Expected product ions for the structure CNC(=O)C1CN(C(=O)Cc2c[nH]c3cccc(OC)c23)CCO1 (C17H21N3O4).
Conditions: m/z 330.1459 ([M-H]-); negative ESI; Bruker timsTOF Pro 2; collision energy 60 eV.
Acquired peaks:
dominant, >30%:
144.046 [C9H6NO-]
intermediate, 5-30%:
115.043 [C8H5N-]; 171.032 [C10H5NO2-]; 158.061 [C10H8NO-]
minor, <5%:
157.053 [C10H7NO-]; 157.041 [C9H5N2O-]; 88.040 [C3H6NO2-]; 116.050 [C8H6N-]
Ion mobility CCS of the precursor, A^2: 170.5
